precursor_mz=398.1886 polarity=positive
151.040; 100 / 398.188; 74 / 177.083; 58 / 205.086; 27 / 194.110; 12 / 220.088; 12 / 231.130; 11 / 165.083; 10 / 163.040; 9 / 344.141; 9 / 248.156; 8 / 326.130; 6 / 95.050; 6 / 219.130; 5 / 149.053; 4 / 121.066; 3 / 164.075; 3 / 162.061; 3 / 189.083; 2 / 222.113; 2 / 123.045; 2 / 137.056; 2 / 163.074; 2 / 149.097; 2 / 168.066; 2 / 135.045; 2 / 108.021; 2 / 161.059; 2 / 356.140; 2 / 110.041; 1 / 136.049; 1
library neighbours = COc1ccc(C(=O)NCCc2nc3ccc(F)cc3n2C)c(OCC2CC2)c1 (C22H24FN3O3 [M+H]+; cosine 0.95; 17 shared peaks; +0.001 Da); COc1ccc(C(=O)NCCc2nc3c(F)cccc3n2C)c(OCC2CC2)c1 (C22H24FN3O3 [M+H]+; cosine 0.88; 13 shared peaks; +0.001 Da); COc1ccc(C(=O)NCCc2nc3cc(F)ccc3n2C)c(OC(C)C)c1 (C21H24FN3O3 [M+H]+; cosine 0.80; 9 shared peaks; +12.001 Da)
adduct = [M+H]+
formula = C22H24FN3O3
groups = amide, methoxy, benzene ring, imidazole, aryl fluoride
smiles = COc1ccc(C(=O)NCCc2nc3cc(F)ccc3n2C)c(OCC2CC2)c1
name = 2-(cyclopropylmethoxy)-N-[2-(5-fluoro-1-methyl-1H-1,3-benzodiazol-2-yl)ethyl]-4-methoxybenzamide
instrument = Bruker timsTOF Pro 2
collision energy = stepped 20/40/60 eV
ccs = 201.0
